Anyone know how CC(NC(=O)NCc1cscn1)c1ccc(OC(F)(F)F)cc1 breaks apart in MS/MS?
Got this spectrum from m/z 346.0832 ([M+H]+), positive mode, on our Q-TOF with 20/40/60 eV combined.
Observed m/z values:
Big peaks: 98.0061 115.0328 | Mid-size peaks: 70.9950 77.0385 103.0544 189.0528 | Small peaks: 100.0020 117.0285
Collision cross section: 174.0
